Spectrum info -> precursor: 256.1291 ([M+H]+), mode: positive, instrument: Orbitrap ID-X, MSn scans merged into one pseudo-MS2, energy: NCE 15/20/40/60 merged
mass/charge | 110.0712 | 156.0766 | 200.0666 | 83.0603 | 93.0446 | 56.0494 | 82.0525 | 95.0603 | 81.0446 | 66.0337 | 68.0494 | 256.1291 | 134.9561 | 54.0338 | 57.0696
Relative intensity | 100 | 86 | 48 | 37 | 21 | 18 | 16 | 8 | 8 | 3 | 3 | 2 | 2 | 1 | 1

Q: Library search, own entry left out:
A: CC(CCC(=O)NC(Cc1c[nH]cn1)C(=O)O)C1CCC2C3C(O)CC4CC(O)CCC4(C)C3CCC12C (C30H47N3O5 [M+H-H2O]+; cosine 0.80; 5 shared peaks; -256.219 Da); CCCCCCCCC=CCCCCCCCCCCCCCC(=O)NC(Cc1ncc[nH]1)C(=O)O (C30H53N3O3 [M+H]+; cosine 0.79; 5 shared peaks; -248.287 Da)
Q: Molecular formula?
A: C11H17N3O4
Q: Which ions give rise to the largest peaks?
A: 200.0666 C7H10N3O4+, 156.0766 C6H10N3O2+, 110.0712 C5H8N3+, 93.0446 C5H5N2+, 83.0603 C4H7N2+
Q: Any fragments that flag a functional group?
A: 110.0712 = histidine immonium
Q: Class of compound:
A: Amino acids, peptides, and analogues
Q: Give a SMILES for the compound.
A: CC(C)(C)OC(=O)NC(Cc1cnc[nH]1)C(=O)O
Q: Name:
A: Boc-His-OH
